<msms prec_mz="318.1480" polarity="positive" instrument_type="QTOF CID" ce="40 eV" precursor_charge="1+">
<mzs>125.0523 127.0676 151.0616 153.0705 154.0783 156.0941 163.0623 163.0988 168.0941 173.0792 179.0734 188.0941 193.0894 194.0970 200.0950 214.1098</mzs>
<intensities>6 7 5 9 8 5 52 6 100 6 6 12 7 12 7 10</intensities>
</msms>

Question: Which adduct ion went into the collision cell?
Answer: [M+H]+
Question: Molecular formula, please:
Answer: C14H16FN7O
Question: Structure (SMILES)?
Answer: n12ccn(C)c(=O)c1nnc2CN(C)c1ncnc(CC)c1F
Question: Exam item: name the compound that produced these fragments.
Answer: 3-{[(6-ethyl-5-fluoropyrimidin-4-yl)(methyl)amino]methyl}-7-methyl-7H,8H-[1,2,4]triazolo[4,3-a]pyrazin-8-one
